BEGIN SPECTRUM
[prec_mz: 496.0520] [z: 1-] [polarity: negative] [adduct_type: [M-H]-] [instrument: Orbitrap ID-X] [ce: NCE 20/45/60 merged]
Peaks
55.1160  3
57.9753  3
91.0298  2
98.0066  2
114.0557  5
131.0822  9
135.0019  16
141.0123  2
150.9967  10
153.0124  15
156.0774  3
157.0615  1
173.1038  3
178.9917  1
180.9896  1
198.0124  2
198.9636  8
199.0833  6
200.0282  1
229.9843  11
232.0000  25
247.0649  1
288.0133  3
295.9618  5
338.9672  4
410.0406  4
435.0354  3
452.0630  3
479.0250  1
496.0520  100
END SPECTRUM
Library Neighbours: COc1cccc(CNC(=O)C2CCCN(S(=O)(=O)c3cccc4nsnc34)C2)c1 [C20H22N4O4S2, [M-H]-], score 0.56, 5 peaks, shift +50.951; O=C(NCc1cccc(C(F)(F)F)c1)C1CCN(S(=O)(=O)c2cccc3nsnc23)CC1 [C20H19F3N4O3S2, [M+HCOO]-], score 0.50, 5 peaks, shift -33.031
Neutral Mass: 497.0610
Formula: C17H19N7O5S3
Groups: carboxylic acid, amide, sulfonamide, guanidine, benzene ring, thiophene
Smiles: N(c1ccsc1C(=O)NC(CCCN=C(N)N)C(=O)O)S(=O)(=O)c1cccc2nsnc12
